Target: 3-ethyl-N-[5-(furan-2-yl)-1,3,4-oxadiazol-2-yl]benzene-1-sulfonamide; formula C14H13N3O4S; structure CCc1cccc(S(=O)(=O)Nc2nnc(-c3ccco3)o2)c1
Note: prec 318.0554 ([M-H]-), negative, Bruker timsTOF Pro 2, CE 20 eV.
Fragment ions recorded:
	318.055 <100> (C14H12N3O4S-)
	169.033 <83> (C8H9O2S-)
	209.039 <36>
	149.023 <28>
	79.018 <2>
Collision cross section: 174.3
